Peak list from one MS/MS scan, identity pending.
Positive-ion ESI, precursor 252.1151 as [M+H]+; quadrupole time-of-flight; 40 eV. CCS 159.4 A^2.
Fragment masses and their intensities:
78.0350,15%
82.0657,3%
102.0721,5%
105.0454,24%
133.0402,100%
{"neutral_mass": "251.1070", "formula": "C12H14FN3O2", "smiles": "Cn1cc(C#N)cc1C(=O)N1CC(F)CC1CO", "name": "5-[(2S,4S)-4-fluoro-2-(hydroxymethyl)pyrrolidine-1-carbonyl]-1-methyl-1H-pyrrole-3-carbonitrile"}
